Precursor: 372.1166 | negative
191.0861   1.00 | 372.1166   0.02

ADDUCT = [M-H]-
CANDIDATE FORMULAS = C16H24ClN3O3S (+3.2 ppm), C14H21ClFN7S (-3.5 ppm), C14H17F6N3O2 (+3.7 ppm), C18H22ClF2NO3 (-4.7 ppm); 53 CHNOPSFCl formulas within 5 ppm
FORMULA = C16H24ClN3O3S
SMILES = CS(=O)(=O)NCC1CCCCN1C(=O)NCCc1ccc(Cl)cc1
INSTRUMENT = Orbitrap ID-X
COLLISION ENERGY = 20% (normalized)
